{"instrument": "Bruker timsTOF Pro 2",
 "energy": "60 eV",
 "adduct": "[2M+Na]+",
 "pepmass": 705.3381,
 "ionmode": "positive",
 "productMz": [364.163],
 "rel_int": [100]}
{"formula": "C19H23N3O3"}
